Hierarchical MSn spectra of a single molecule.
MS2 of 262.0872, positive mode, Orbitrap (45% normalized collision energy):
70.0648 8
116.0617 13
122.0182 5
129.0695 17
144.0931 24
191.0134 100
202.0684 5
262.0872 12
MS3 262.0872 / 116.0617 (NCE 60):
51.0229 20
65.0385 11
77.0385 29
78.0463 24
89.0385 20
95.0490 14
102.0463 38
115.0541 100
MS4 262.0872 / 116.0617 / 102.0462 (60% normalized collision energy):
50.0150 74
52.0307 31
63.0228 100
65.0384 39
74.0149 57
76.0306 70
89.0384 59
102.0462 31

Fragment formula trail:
C12H15F3NS+, minus C3H7F3NS gives C9H8+, minus CH2 gives C8H6+
Adduct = [M+H]+
Formula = C12H14F3NS
Smiles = FC(F)(F)Sc1ccc(C2CCCNC2)cc1
